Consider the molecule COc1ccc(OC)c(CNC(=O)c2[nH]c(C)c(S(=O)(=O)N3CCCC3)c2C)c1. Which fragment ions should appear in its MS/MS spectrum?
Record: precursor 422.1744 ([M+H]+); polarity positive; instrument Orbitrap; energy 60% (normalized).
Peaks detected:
s >30%: 121.065, 151.075 | m 5-30%: 70.065, 72.080, 91.054, 95.049, 123.080, 139.075, 149.071, 255.080 | w <5%: 77.038, 83.085, 105.044, 108.057, 138.055, 184.007
